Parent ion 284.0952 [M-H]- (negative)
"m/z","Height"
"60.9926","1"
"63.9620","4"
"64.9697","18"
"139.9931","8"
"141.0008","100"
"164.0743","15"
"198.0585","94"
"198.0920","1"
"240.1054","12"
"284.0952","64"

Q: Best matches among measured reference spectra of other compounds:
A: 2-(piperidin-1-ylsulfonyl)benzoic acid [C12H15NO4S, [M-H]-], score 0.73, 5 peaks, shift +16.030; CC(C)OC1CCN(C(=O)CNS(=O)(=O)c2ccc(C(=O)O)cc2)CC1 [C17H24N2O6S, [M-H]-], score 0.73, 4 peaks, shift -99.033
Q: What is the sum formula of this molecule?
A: C13H19NO4S
Q: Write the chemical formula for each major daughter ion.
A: 240.1054 C12H18NO2S-; 198.0585 C9H12NO2S-; 164.0743 C6H14NO2S-; 141.0008 C6H5O2S-; 139.9931 C6H4O2S-; 64.9697 HO2S-; 63.9620 O2S-
Q: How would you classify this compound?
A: Benzenesulfonamides
Q: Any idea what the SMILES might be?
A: c1cc(S(=O)(=O)N(CCC)CCC)ccc1C(=O)O
Q: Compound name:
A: probenecid
Q: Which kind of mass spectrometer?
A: Orbitrap ID-X
Q: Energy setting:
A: NCE 20%
